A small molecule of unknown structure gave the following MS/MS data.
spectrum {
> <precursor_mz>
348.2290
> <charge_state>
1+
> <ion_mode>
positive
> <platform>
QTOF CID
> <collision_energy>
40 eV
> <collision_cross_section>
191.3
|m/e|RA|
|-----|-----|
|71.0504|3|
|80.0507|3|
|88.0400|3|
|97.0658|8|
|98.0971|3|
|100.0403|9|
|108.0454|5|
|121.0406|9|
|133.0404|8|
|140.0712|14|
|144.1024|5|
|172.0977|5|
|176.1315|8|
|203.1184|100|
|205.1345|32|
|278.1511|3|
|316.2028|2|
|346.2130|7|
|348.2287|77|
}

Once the [M+H]+ adduct is accounted for, M = 348.2290 - 1.0073 = 347.2217 Da.
With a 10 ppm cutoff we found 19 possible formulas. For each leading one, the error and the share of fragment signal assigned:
C17H34NO4P -2.4 ppm, 43%
C19H29N3O3 +2.4 ppm, 100%
C18H34ClNO3 -2.9 ppm, 35%
C9H27F2N9O3 +3.5 ppm, 51%
C17H26FN7 -4.7 ppm, 66%
Flag: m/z 140.0712 has no C17H26FN7-derived formula; C19H29N3O3 gives C7H10NO2+.
Taking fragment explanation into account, C19H29N3O3 ranks highest (+2.4 ppm; RDBE 7).
Identify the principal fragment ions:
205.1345 C12H17N2O+, loss of C7H13NO2
203.1184 C12H15N2O+, loss of C7H15NO2
140.0712 C7H10NO2+, loss of C12H20N2O
121.0406 C6H5N2O+, loss of C13H25NO2
100.0403 C4H6NO2+, loss of C15H24N2O
Substructures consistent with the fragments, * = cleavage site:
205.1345 *C(=O)c1ccc(N2CCCCCC2)nc1
203.1184 *C(=O)c1ccc(N2CCCCCC2)nc1
Structure: COCC1CC(OC)CN1C(=O)c1ccc(N2CCCCCC2)nc1 (C19H29N3O3).
